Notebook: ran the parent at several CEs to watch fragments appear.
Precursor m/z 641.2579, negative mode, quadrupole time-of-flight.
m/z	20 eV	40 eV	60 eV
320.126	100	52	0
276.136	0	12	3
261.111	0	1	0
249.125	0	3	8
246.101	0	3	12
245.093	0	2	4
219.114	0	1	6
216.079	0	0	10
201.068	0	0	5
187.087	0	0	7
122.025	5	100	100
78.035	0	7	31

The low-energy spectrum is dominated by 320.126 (C15H18N3O5-), the high-energy spectrum by 122.025 (C6H4NO2-).
Adduct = [2M-H]-
Formula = C15H19N3O5
Smiles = CNC(=O)C1(COC)CCCN1C(=O)c1ccc(C(=O)O)nc1
